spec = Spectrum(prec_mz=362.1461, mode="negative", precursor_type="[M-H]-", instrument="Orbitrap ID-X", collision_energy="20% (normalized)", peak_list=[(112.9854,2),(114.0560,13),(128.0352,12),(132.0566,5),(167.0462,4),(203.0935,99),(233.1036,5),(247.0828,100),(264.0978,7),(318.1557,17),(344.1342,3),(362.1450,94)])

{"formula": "C16H21N5O5", "fragments": "318.1557 C15H20N5O3-, 264.0978 C12H14N3O4-, 247.0828 C11H11N4O3-, 233.1036 C11H13N4O2-, 203.0935 C10H11N4O-, 132.0566 C7H6N3-, 128.0352 C5H6NO3-, 114.0560 C5H8NO2-", "class": "Polypeptides", "smiles": "O=C1CCC(C(=O)NC(Cc2cnc[nH]2)C(=O)N2CCCC2C(=O)O)N1", "name": "Pglu-his-pro"}
